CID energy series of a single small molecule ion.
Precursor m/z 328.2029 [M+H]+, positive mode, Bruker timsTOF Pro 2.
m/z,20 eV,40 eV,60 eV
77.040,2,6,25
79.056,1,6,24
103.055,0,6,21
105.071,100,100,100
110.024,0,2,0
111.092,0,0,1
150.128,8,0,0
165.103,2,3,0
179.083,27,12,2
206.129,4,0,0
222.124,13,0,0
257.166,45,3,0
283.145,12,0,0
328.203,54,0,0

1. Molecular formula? C19H25N3O2
2. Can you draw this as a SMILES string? Cc1cccc(CN(CC)C(=O)c2c(C)nc(C(C)C)[nH]c2=O)c1
